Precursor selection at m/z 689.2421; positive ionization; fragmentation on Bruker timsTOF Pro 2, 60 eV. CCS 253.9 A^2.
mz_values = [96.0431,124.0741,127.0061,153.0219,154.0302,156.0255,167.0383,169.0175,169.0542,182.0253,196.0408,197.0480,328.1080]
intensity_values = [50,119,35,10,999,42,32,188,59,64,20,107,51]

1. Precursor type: [2M+Na]+
2. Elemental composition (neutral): C15H19N5O2S
3. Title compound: 2-{[1-(2-methylphenyl)-1H-1,2,3,4-tetrazol-5-yl]sulfanyl}-N-[(oxolan-2-yl)methyl]acetamide
4. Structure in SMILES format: Cc1ccccc1-n1nnnc1SCC(=O)NCC1CCCO1
